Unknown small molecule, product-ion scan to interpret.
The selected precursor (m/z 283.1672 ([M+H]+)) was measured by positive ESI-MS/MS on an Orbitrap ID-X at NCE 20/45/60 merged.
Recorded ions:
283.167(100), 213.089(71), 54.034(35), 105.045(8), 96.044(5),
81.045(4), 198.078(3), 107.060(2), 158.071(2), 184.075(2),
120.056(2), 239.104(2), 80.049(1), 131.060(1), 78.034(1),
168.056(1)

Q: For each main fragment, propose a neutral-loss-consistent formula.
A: 213.089 C10H9N6+; 198.078 C10H8N5+; 54.034 C3H4N+
Q: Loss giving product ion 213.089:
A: C5H10
Q: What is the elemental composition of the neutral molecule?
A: C15H18N6
Q: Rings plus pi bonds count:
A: 10
Q: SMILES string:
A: c1cc2nnc(-c3ccccn3)n2nc1NC(CC)CC
